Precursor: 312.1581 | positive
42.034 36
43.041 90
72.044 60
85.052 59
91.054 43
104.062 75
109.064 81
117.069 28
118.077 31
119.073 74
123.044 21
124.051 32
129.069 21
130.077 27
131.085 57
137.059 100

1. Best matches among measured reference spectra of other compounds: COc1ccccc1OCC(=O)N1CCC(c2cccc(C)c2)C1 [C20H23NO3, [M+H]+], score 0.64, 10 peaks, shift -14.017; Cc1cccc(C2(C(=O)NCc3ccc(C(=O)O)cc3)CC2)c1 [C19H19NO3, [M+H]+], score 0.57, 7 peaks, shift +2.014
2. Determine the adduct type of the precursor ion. [M+H]+
3. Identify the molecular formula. C19H21NO3
4. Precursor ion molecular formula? C19H22NO3+
5. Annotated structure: C1CN(C(=O)COc2ccc(OC)cc2)CC1c1ccccc1
6. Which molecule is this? 2-(4-methoxyphenoxy)-1-(3-phenylpyrrolidin-1-yl)ethanone
7. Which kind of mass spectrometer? Orbitrap ID-X
8. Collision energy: 60% (normalized)
